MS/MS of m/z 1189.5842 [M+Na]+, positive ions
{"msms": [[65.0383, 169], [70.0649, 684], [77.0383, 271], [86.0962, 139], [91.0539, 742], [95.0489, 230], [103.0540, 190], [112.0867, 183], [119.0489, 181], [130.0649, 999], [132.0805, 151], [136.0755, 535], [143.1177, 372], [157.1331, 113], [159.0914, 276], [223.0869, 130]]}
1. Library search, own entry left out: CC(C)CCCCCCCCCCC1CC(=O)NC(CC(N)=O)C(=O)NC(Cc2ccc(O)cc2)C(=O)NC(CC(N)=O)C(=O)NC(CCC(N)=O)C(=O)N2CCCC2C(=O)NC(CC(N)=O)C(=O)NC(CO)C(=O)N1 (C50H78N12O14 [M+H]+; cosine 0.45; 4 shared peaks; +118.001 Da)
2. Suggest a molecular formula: C56H78N16O12
3. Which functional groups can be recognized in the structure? amide; lactam; phenol; alcohol; guanidine; benzene ring; indole
4. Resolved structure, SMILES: CCNC(=O)C1CCCN1C(=O)C(CCCN=C(N)N)NC(=O)C(CC(C)C)NC(=O)C(C)NC(=O)C(Cc1ccc(O)cc1)NC(=O)C(CO)NC(=O)C(Cc1c[nH]c2ccccc12)NC(=O)C(Cc1cnc[nH]1)NC(=O)C1CCC(=O)N1
5. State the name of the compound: Alarelin
6. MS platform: Orbitrap ID-X, MSn scans merged into one pseudo-MS2
7. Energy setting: stepped or merged NCE 20/40/45/60
